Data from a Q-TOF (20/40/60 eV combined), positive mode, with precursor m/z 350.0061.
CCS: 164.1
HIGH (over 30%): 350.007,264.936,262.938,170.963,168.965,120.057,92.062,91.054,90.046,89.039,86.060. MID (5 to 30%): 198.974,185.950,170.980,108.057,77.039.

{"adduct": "[M+H]+", "formula": "C12H16BrNO4S", "fragments": "262.938 C8H8BrO3S+, 168.965 C7H6Br+, 90.046 C7H6+", "groups": "methoxy, sulfonamide, benzene ring, morpholine, aryl bromide", "smiles": "COc1cc(C)c(Br)cc1S(=O)(=O)N1CCOCC1", "name": "4-(5-bromo-2-methoxy-4-methylbenzenesulfonyl)morpholine"}
